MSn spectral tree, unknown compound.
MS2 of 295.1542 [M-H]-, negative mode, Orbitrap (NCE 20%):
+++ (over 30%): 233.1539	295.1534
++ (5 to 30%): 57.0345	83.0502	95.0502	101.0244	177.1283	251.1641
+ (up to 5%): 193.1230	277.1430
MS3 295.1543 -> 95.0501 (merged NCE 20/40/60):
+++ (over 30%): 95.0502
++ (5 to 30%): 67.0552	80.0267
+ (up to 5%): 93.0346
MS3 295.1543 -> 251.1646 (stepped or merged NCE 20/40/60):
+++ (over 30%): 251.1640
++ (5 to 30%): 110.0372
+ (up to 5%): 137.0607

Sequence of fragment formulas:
C16H23O5- -(C10H16O4)-> C6H7O-
C16H23O5- -(CO2)-> C15H23O3-
What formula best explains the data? C16H24O5. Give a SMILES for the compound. CC(=O)CCCC=CC1CC(O)CC1C(O)C=CC(=O)O.
